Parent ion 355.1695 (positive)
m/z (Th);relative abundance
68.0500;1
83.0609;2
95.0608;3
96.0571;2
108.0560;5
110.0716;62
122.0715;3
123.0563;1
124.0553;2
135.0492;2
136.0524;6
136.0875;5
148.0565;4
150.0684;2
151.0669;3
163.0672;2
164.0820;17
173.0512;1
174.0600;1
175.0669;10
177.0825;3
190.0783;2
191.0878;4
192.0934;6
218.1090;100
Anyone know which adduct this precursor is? [M+H]+
What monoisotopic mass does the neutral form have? 354.1604
Which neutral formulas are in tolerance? C17H23F5O2 (+1.1 ppm), C19H28Cl2N2 (-2.1 ppm), C18H19FN6O (+5.0 ppm), C19H27ClO4 (+6.9 ppm), C23H21F3 (+7.6 ppm); 62 CHNOPSFCl formulas within 10 ppm
Deduce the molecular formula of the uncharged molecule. C18H19FN6O
Annotate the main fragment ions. 218.1090 C12H13FN3+; 192.0934 C10H11FN3+; 175.0669 C10H8FN2+; 164.0820 C8H10N3O+; 136.0875 C7H10N3+; 136.0524 C6H6N3O+; 110.0716 C5H8N3+; 108.0560 C5H6N3+
What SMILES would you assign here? c1c(F)ccc(-n2ccc(NC3CCN(c4cnn(C)c4)C3=O)n2)c1C
Which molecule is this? 3-{[1-(4-fluoro-2-methylphenyl)-1H-pyrazol-3-yl]amino}-1-(1-methyl-1H-pyrazol-4-yl)pyrrolidin-2-one
Which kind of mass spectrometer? Bruker timsTOF Pro 2
CE: 40 eV
CCS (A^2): 186.6
